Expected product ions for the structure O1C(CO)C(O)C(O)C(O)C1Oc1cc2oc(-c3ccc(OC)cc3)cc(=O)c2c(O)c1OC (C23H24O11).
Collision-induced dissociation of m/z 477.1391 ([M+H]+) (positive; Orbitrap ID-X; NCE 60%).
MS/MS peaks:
168.0052;3, 186.0157;3, 300.0628;100, 315.0864;20
